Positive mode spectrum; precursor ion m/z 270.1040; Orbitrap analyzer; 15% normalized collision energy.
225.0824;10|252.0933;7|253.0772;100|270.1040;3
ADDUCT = [M+H]+
CANDIDATE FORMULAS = C15H12FN3O (+1.1 ppm), C7H16FN5O3S (+3.5 ppm), C7H19N5O2S2 (-4.8 ppm); 8 CHNOPSFCl formulas within 5 ppm
FORMULA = C15H12FN3O
FRAGMENTS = 253.0772 C15H10FN2O+; 252.0933 C15H11FN3+; 225.0824 C14H10FN2+
SMILES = NC1N=C(c2ccccc2)c2cccc(F)c2NC1=O
